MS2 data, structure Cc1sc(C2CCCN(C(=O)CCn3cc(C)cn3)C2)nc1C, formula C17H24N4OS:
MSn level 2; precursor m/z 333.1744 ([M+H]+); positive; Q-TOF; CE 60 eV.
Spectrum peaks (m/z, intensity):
MZ,Abund [%],Ion
70.065,6,C4H8N+
83.061,100,C4H7N2+
84.081,11,C5H10N+
86.019,5,
87.027,7,
95.060,7,C5H7N2+
114.037,12,C5H8NS+
126.037,34,C6H8NS+
127.044,20,C6H9NS+
128.052,9,C6H10NS+
140.053,28,C7H10NS+
151.045,18,C8H9NS+
152.052,12,C8H10NS+
154.068,6,C8H12NS+
164.053,47,C9H10NS+
165.061,81,C9H11NS+
168.085,40,C9H14NS+
178.069,10,C10H12NS+
180.085,72,C10H14NS+
CCS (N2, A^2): 169.9
